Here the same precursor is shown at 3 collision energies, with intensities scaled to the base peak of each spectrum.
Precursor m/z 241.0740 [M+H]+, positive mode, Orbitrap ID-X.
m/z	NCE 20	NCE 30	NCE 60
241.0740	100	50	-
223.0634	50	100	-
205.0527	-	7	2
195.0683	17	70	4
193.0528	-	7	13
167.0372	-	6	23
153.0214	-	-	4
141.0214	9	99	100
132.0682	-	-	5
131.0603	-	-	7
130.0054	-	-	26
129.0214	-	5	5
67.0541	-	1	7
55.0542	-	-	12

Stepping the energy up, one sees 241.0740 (C11H14ClN2O2+) lose its lead to 141.0214 (C6H6ClN2+).
{"fragments": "223.0634 C11H12ClN2O+; 195.0683 C10H12ClN2+; 193.0528 C10H10ClN2+; 167.0372 C8H8ClN2+; 141.0214 C6H6ClN2+; 55.0542 C4H7+", "formula": "C11H13ClN2O2", "smiles": "O=C(O)C1CCN(c2ccc(Cl)cn2)CC1"}
